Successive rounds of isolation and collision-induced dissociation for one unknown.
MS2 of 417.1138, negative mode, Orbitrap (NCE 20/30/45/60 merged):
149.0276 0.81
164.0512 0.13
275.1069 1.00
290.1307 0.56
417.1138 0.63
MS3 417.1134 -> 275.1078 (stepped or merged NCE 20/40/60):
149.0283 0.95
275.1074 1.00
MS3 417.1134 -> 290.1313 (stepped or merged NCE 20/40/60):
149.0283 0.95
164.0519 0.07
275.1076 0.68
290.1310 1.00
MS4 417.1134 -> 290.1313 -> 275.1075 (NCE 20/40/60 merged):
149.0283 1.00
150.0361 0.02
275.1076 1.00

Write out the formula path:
C20H19ClFN4O3- -(C5H2ClNO)-> C15H17FN3O2- -(CH3)-> C14H14FN3O2-
Q: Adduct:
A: [M-H]-
Q: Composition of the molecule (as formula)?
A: C20H20ClFN4O3
Q: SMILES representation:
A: COc1ccc(F)c2[nH]c(C(=O)NC3CCN(C(=O)c4cc(Cl)c[nH]4)CC3)cc12
